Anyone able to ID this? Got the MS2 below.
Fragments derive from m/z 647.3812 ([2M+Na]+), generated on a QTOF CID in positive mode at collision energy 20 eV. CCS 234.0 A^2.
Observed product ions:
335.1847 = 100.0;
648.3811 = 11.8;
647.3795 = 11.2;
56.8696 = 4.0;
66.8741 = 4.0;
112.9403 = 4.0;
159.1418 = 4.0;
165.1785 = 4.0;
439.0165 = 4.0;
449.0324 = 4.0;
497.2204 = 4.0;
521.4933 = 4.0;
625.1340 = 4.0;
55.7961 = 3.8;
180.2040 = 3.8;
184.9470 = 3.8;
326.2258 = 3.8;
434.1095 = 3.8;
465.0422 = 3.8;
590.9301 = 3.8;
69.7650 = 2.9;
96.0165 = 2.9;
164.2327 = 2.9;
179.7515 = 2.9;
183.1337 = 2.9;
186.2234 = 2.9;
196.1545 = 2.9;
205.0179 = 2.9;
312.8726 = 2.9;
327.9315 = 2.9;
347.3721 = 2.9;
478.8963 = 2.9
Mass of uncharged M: 312.1950
Calculated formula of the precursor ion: C36H48N8NaO2+
What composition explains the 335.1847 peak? C18H24N4NaO+
Proposed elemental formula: C18H24N4O
Total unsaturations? 9
Groups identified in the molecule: tertiary amine, benzene ring, piperidine
Proposed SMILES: c1ccc(OCCN2CCCC(c3nnc4n3CCC4)C2)cc1
